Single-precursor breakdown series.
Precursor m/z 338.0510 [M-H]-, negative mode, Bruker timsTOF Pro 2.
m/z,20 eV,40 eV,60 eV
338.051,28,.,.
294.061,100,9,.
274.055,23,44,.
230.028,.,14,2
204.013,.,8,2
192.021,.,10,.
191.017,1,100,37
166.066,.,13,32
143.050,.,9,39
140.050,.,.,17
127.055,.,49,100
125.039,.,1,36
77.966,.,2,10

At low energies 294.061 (C14H13FNO3S-) dominates the spectrum; 127.055 (C10H7-) does so at high energies.
FRAGMENTS	294.061 C14H13FNO3S-, 274.055 C14H12NO3S-, 230.028 C12H8NO2S-, 191.017 C10H7O2S-, 127.055 C10H7-, 125.039 C10H5-, 77.966 NO2S-
FORMULA	C15H14FNO5S
SMILES	O=C(O)C1CN(S(=O)(=O)c2ccc3ccccc3c2F)CCO1
